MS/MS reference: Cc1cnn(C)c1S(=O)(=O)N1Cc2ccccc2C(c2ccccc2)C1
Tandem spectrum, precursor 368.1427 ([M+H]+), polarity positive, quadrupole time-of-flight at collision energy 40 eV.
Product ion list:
Moderate [5-30%]: [159.0226, 181.1007, 188.0492]
Intense [above 30% of base peak]: [91.0546, 97.0765, 115.0546, 130.0652, 178.0780, 179.0857, 180.0931, 193.1001, 208.1126]
